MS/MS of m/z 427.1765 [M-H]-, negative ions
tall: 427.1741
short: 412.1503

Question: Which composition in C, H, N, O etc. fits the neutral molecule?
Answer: C24H28O7
Question: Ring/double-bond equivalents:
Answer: 11
Question: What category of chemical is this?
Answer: Organoheterocyclic compounds > Benzopyrans > 1-benzopyrans
Question: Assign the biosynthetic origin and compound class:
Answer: Shikimates and Phenylpropanoids > Xanthones
Question: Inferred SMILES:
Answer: COc1c(O)cc2oc3cc(O)c(CC=C(C)C)c(O)c3c(=O)c2c1CCC(C)(C)O
Question: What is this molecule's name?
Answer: Garcinone d
Question: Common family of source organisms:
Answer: Clusiaceae
Question: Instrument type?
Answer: Orbitrap ID-X
Question: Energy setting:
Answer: 20% (normalized)
